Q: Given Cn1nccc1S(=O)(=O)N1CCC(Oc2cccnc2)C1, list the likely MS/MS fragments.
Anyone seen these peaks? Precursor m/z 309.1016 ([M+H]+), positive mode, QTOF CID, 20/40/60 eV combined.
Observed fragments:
```
(96.0446 1.00) [C5H6NO+]
(309.1019 0.52) [C13H17N4O3S+]
(145.0072 0.15) [C4H5N2O2S+]
(97.0433 0.14)
(214.0652 0.05) [C8H12N3O2S+]
(68.0498 0.03) [C4H6N+]
(78.0341 0.02) [C5H4N+]
```
